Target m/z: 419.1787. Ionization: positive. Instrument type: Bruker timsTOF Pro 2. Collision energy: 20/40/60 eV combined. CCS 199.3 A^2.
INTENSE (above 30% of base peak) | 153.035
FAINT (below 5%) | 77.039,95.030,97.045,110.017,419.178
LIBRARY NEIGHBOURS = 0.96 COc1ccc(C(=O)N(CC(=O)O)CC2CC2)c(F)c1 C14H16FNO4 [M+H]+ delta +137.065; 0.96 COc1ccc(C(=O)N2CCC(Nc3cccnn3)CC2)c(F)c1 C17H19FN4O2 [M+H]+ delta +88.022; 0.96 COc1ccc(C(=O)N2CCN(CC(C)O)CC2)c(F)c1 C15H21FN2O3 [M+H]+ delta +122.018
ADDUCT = [M+H]+
NEUTRAL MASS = 418.1704
FORMULA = C22H24F2N2O4
FRAGMENTS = 110.017 C6H3FO+; 95.030 C6H4F+
SMILES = COc1ccc(C(=O)N2CC(C)N(C(=O)c3ccc(OC)cc3F)C(C)C2)c(F)c1
